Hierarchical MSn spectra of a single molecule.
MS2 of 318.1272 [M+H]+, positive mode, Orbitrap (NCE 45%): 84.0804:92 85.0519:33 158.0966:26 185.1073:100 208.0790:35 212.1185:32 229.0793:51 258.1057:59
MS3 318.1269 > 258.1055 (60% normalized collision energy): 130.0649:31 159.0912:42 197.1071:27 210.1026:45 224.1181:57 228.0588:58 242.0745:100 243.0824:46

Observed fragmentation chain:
C16H20N3O2S+ -(C2H4O2)-> C14H16N3S+
- What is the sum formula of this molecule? C16H19N3O2S
- Please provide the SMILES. COCC(=O)Nc1c2c(nn1-c1ccc(C)cc1C)CSC2
